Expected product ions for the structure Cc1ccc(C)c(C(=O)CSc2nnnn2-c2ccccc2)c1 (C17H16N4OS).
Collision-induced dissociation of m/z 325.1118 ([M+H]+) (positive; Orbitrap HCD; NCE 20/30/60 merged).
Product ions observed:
151.0575 100
133.0647 56
147.0804 44
105.0697 43
179.0525 36
44.9792 25
91.0540 20
117.0446 20
208.1122 19
325.1115 19
119.0854 17
163.0324 14
107.0854 14
119.0603 12
65.0383 11
117.0697 10
123.0802 7
282.0948 7
79.0539 6
164.0290 5
